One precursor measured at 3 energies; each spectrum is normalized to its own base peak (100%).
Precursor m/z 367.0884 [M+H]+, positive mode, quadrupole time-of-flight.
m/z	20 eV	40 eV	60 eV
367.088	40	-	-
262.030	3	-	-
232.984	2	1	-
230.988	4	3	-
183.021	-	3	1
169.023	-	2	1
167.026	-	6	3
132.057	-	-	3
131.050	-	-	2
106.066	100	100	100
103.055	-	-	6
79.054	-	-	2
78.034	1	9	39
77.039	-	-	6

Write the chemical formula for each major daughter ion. 106.066 C7H8N+, 78.034 C5H4N+. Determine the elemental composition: C17H19ClN2O3S. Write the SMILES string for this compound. CC1Cc2cc(S(=O)(=O)N(C)C(C)c3ccccn3)cc(Cl)c2O1.
